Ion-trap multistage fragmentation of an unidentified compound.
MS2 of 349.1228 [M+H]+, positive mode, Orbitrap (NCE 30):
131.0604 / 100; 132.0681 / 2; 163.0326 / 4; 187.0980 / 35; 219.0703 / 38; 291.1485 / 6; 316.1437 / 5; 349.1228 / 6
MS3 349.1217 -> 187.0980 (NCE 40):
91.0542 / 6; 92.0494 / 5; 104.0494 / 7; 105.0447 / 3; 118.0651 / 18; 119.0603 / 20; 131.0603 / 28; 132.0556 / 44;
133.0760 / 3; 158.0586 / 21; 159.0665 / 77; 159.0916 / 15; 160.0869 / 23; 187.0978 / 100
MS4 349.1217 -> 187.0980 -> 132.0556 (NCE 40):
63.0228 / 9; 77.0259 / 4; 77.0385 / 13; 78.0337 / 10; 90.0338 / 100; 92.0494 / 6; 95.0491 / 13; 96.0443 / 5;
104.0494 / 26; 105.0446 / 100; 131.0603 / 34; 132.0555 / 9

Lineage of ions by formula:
C18H17N6S+ -(C8H6N2S)-> C10H11N4+ -(C3H5N)-> C7H6N3+
What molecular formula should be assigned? C18H16N6S
Give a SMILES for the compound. CCn1c2ccccc2n2c(SCc3nc4ccccc4[nH]3)nnc12
